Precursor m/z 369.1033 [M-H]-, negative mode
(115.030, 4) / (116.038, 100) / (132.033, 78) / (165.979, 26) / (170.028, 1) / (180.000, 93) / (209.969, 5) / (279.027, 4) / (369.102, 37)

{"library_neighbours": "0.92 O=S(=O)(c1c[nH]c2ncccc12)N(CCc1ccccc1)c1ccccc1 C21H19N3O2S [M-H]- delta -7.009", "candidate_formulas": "C12H24Cl2N6OS (-1.0 ppm), C18H24ClO4P (+1.4 ppm), C18H18N4O3S (+1.7 ppm), C7H19Cl2F3N10 (-4.7 ppm), C17H21Cl2FN4 (-5.8 ppm); 124 CHNOPSFCl formulas within 10 ppm", "formula": "C18H18N4O3S", "fragments": "180.000 C7H4N2O2S-, 116.038 C7H4N2-, 115.030 C7H3N2-", "smiles": "O=C(c1ccccc1)N1CCN(S(=O)(=O)c2c[nH]c3ncccc23)CC1", "name": "1-benzoyl-4-{1H-pyrrolo[2,3-b]pyridine-3-sulfonyl}piperazine", "instrument": "Bruker timsTOF Pro 2", "collision_energy": "40 eV", "ccs": "186.5"}
